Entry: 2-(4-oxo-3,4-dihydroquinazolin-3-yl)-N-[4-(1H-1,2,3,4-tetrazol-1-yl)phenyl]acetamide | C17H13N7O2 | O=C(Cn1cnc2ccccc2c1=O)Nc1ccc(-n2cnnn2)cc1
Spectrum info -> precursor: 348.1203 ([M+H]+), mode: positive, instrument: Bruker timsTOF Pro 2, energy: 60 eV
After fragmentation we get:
<productMz>77.0395 92.0502 102.0343 104.0501 120.0454 129.0454 130.0295 147.0559</productMz>
<i>0.20 0.24 0.23 0.83 0.14 0.24 0.35 1.00</i>
<assignment>"C6H5+" "C6H6N+" "C7H4N+" "C7H6N+" "C7H6NO+" "C8H5N2+" "C8H4NO+" "C8H7N2O+"</assignment>
CCS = 192.8
